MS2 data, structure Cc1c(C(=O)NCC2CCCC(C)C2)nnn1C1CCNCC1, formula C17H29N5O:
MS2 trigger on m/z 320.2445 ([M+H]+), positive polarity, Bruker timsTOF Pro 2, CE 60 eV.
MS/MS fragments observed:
67.0541:15
69.0700:14
77.0384:18
80.0498:42
82.0651:95
83.0607:10
84.0445:29
84.0808:100
91.0539:12
93.0574:35
94.0648:25
96.0813:14
97.0760:12
100.0754:22
106.0651:13
107.0731:21
108.0812:70
109.0773:12
124.0761:13
136.0760:63
